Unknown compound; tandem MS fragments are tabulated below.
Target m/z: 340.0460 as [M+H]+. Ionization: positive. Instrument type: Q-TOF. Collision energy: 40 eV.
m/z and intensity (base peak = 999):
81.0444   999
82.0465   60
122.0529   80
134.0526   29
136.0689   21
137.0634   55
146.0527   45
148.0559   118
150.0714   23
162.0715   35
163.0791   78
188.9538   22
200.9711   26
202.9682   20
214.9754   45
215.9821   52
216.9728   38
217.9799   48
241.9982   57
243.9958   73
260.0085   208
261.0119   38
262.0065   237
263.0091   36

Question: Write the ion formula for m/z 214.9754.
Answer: C8H7BrFN+
Question: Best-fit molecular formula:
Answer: C14H15BrFN3O
Question: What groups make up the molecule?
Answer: tertiary amine, benzene ring, morpholine, imidazole, aryl fluoride, aryl bromide
Question: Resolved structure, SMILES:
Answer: Fc1ccc(C2CN(Cc3c[nH]cn3)CCO2)cc1Br
